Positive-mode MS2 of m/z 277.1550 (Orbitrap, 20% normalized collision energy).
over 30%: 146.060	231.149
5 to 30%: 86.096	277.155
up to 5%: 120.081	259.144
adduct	[M+H]+
formula	C15H20N2O3
smiles	CC(C)CC(NC(=O)N1CCc2ccccc21)C(=O)O
name	(Indoline-1-carbonyl)-L-leucine
